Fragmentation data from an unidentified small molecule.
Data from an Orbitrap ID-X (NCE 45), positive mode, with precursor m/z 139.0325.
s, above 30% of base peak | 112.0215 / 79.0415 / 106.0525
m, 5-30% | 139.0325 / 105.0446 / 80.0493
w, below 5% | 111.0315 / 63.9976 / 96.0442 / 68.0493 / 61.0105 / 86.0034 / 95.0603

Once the [M+H]+ adduct is accounted for, M = 139.0325 - 1.0073 = 138.0252 Da.
Neutral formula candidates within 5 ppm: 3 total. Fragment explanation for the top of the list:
C6H6N2S +0.4 ppm, 96%
C5H8ClFO +3.3 ppm, 0%
C4H8FO2P +4.6 ppm, 0%
Discriminating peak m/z 79.0415: C6H6N2S explains as C5H5N+; C5H8ClFO has no candidate.
Top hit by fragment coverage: C6H6N2S [+0.4 ppm, RDBE 5]
So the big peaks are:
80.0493 C5H6N+, loss of CHNS
79.0415 C5H5N+, loss of CH2NS
Suggested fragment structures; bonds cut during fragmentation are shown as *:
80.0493 *c1ccncc1
79.0415 *c1ccncc1
Solution: Thioisonicotinamide (C6H6N2S), SMILES NC(=S)c1ccncc1.
